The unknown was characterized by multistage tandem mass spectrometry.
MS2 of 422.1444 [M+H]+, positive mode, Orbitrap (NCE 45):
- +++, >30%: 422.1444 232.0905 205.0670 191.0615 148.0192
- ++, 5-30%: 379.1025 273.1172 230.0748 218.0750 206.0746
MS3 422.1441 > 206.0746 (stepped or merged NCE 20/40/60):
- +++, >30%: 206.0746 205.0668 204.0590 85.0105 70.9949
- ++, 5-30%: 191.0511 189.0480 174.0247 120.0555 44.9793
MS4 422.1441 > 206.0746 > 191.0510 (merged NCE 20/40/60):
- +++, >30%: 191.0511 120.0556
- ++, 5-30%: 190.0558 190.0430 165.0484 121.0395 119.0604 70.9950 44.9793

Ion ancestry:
C22H21FN5OS+ -(C12H9FN2O)-> C10H12N3S+ -(CH3)-> C9H9N3S+
Formula	C22H20FN5OS
Name	4-({4-[5-(4-ETHYL-1,3-THIAZOL-2-YL)-2-PYRIDYL]PIPERAZINO}CARBONYL)-3-FLUOROBENZONITRILE
Smiles	CCc1csc(-c2ccc(N3CCN(C(=O)c4ccc(C#N)cc4F)CC3)nc2)n1
